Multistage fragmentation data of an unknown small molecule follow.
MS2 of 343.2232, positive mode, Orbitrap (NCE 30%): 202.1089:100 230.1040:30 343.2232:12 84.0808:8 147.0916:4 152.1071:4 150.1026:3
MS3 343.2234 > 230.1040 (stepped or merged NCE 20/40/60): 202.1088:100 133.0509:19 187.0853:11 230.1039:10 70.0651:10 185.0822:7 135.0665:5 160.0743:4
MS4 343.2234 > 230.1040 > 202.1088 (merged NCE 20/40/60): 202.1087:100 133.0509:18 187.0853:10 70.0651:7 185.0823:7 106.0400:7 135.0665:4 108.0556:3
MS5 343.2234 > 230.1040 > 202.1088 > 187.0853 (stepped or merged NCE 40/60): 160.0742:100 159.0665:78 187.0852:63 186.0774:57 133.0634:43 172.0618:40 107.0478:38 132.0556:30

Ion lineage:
C18H27N6O+ -(C7H15N)-> C11H12N5O+ -(CO)-> C10H12N5+ -(CH3)-> C9H9N5+
- How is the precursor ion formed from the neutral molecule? [M+H]+
- Which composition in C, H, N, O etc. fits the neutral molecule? C18H26N6O
- Which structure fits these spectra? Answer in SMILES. n1cnc(N2CCCC2C(=O)NCC2CCCCC2)c2ncn(C)c12
